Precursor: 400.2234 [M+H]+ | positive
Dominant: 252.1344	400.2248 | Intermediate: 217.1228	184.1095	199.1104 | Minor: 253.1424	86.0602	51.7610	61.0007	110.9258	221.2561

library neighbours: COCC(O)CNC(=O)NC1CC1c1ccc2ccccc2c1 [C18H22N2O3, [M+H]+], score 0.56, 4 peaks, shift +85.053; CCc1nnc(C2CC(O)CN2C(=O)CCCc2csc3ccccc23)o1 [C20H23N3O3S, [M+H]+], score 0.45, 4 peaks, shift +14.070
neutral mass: 399.2158
formula: C22H29N3O4
smiles: CCc1nnc(C2CC(O)CN2C(=O)CCCOc2ccc3c(c2)CCCC3)o1
instrument: Bruker timsTOF Pro 2
collision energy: 20 eV
ccs: 282.1
